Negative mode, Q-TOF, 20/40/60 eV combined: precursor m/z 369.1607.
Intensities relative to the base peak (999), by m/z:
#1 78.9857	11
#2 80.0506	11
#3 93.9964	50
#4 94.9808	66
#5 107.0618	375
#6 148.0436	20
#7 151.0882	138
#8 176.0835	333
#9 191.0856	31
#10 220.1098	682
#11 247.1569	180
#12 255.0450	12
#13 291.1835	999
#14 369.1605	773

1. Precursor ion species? [M-H]-
2. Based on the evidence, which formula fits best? C16H26N4O4S
3. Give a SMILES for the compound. CC1Cc2c(C(=O)N3CCN(S(C)(=O)=O)CC3(C)C)n[nH]c2C(C)O1
